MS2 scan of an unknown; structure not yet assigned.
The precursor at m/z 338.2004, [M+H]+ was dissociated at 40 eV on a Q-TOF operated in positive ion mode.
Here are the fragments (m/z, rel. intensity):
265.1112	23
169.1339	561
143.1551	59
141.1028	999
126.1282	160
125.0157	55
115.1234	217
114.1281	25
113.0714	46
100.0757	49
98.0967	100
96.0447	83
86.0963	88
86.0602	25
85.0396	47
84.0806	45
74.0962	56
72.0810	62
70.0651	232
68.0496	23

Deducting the [M+H]+ adduct from the precursor gives 338.2004 - 1.0073 = 337.1931 Da.
Taking C18H28ClN3O from the 24 candidates at 10 ppm (+3.1 ppm error, RDBE 6).
What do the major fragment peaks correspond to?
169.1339 C9H17N2O+, loss of C9H12ClN
141.1028 C7H13N2O+, loss of C11H16ClN
126.1282 C8H16N+, loss of C10H13ClN2O
115.1234 C6H15N2+, loss of C12H14ClNO
70.0651 C4H8N+, loss of C14H21ClN2O; pyrrolinium (proline/pyrrolidine immonium)
The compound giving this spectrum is N-[3-(3-chlorophenyl)propyl]-3-(diethylamino)pyrrolidine-1-carboxamide, C18H28ClN3O, SMILES CCN(CC)C1CCN(C(=O)NCCCc2cccc(Cl)c2)C1.
Because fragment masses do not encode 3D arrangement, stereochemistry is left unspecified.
